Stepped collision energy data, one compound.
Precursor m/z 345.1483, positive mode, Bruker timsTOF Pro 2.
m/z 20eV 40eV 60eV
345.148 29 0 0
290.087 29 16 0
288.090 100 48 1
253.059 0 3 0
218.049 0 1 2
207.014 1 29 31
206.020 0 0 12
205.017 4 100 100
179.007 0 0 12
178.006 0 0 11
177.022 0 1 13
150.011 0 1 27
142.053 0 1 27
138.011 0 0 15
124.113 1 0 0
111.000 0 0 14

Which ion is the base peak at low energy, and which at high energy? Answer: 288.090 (C15H15ClN3O+) and 205.017 (C10H6ClN2O+), respectively.
Adduct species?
[M+H]+
Fragment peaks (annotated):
288.090 C15H15ClN3O+, 205.017 C10H6ClN2O+, 177.022 C9H6ClN2+, 142.053 C9H6N2+, 111.000 C6H4Cl+
Anyone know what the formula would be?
C18H21ClN4O
Report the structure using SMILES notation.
O=C(c1cnn(-c2ccc(Cl)cc2)c1)N(CC1CCCN1)C1CC1
